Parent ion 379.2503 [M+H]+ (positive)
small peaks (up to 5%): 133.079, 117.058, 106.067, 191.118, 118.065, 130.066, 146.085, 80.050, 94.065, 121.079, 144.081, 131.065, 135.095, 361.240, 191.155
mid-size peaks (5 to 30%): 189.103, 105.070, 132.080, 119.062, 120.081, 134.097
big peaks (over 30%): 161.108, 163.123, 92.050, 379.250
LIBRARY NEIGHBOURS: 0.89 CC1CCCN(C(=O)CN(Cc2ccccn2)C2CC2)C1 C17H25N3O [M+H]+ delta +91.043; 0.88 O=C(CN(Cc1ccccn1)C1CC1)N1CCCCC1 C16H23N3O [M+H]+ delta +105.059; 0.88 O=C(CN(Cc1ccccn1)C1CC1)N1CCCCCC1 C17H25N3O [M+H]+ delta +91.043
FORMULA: C23H30N4O
FRAGMENTS: 163.123 C10H15N2+; 161.108 C10H13N2+; 92.050 C6H6N+
SMILES: Cc1ccccc1CN1CCN(C(=O)CN(Cc2ccccn2)C2CC2)CC1
INSTRUMENT: Bruker timsTOF Pro 2
COLLISION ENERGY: stepped 20/40/60 eV
CCS: 202.8
